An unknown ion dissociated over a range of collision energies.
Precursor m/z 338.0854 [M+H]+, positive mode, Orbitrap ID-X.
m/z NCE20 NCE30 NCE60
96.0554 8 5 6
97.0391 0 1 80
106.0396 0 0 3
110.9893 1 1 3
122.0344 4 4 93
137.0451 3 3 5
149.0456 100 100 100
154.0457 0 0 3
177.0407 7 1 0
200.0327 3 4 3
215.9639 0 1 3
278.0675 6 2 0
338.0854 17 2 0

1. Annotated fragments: 149.0456 C6H5N4O+
2. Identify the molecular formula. C14H10F3N5O2
3. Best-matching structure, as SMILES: O=C(Cn1nc2ncccn2c1=O)Nc1ccccc1C(F)(F)F
